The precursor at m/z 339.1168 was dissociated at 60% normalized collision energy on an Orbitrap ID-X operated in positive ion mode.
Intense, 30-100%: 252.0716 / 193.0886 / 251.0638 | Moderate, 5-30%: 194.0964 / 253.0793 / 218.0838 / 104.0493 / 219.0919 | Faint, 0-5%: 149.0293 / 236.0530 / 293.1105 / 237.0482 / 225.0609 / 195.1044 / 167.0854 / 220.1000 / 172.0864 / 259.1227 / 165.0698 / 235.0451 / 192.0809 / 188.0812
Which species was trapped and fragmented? [M+H]+
Elemental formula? C19H18N2O2S
Can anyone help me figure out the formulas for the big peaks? 253.0793 C15H13N2S+, 252.0716 C15H12N2S+, 251.0638 C15H11N2S+, 219.0919 C15H11N2+, 218.0838 C15H10N2+
SMILES: CCC(Sc1nc(-c2ccccc2)c(-c2ccccc2)[nH]1)C(=O)O
